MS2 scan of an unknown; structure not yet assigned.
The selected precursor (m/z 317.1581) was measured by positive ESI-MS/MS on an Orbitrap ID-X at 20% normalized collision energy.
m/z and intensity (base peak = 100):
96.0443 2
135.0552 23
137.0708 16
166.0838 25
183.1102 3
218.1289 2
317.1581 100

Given [M+H]+, one obtains M = 317.1581 - 1.0073 = 316.1508 Da.
formula_candidates=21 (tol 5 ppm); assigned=C14H19F3N4O; error=-0.9 ppm; rdbe=6
The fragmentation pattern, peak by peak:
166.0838 C7H11F3N+, loss of C7H9N3O
137.0708 C7H9N2O+, loss of C7H11F3N2
135.0552 C7H7N2O+, loss of C7H13F3N2
Structural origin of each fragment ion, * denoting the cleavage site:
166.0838 *C1CCCN(CC(F)(F)F)C1
137.0708 *C(=O)c1cnc(C)nc1C
135.0552 *C(=O)c1cnc(C)nc1C
Record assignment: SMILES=Cc1ncc(C(=O)NC2CCCN(CC(F)(F)F)C2)c(C)n1; formula=C14H19F3N4O
